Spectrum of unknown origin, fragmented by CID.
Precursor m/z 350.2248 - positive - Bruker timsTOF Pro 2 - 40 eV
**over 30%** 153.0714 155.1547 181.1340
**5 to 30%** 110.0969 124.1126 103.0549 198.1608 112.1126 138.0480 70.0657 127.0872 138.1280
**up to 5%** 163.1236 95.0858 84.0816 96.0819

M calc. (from [M+H]+): 350.2248 - 1.0073 = 349.2175 Da
Searched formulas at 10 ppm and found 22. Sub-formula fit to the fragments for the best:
C19H28FN3O2 +2.8 ppm, 100%
C19H31N3OS -3.6 ppm, 66%
C22H27N3O +6.0 ppm, 100%
C12H25F2N9O +7.2 ppm, 96%
C22H27N3O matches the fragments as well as C19H28FN3O2; still, the formula is C19H28FN3O2 (+2.8 ppm, RDBE 7).
So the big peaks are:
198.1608 C10H20N3O+, loss of C9H9FO
181.1340 C10H17N2O+, loss of C9H12FNO
155.1547 C9H19N2+, loss of C10H10FNO2
153.0714 C9H10FO+, loss of C10H19N3O
127.0872 C6H11N2O+, loss of C13H18FNO
124.1126 C8H14N+, loss of C11H15FN2O2
112.1126 C7H14N+, loss of C12H15FN2O2
110.0969 C7H12N+, loss of C12H17FN2O2
70.0657 C4H8N+, loss of C15H21FN2O2
Which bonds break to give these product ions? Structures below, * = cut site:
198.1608 *NC(=O)N1CCCC2CN(C)CCC21
181.1340 *C(=O)N1CCCC2CN(C)CCC21
155.1547 *N1CCCC2CN(C)CCC21
153.0714 *C(C)c1c(F)cccc1OC
The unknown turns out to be N-[1-(2-fluoro-6-methoxyphenyl)ethyl]-6-methyl-decahydro-1,6-naphthyridine-1-carboxamide; its formula is C19H28FN3O2 and its SMILES is COc1cccc(F)c1C(C)NC(=O)N1CCCC2CN(C)CCC21.
